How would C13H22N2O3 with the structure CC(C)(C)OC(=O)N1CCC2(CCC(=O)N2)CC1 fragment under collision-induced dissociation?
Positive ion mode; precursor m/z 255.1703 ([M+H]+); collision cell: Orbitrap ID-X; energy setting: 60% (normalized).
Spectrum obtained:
84.0804 <999>
126.0908 <671>
109.0644 <600>
83.0851 <517>
81.0694 <516>
55.0539 <494>
110.0960 <276>
93.0695 <246>
136.0752 <237>
57.0695 <196>
108.0805 <178>
79.0537 <164>
138.0914 <146>
91.0540 <112>
